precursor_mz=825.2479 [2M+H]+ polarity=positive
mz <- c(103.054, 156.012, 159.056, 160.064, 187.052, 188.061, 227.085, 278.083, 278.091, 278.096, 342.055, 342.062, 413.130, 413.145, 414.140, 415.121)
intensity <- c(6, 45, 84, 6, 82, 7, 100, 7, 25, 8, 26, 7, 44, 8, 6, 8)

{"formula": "C20H20N4O4S", "fragments": "159.056 C9H7N2O+, 156.012 C6H6NO2S+", "smiles": "O=C(Cc1n[nH]c(=O)c2ccccc12)Nc1ccc(S(=O)(=O)N2CCCC2)cc1", "name": "2-(4-oxo-3,4-dihydrophthalazin-1-yl)-N-[4-(pyrrolidine-1-sulfonyl)phenyl]acetamide", "instrument": "Bruker timsTOF Pro 2", "collision_energy": "60 eV", "ccs": "273.9"}
